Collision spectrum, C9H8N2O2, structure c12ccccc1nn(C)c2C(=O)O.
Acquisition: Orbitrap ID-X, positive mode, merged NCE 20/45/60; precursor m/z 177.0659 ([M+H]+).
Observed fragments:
strong (>30%): 65.038 92.049 177.066 [C9H9N2O2+]
medium (5-30%): 118.052 [C7H6N2+] 131.060 [C8H7N2+] 132.068 [C8H8N2+] 133.076 [C8H9N2+]
weak (<5%): 86.003 90.034 91.041
